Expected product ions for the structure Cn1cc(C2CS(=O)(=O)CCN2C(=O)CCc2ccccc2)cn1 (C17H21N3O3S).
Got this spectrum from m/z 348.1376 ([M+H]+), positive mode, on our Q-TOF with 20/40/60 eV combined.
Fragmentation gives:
77.0385/4 <C6H5+>; 79.0544/6 <C6H7+>; 83.0608/6 <C4H7N2+>; 91.0547/35 <C7H7+>; 103.0548/5 <C8H7+>; 105.0705/53 <C8H9+>; 107.0608/4 <C6H7N2+>; 108.0679/4 <C6H8N2+>; 109.0766/28 <C6H9N2+>; 134.0278/7 <C4H8NO2S+>; 216.0810/29; 348.1384/100 <C17H22N3O3S+>
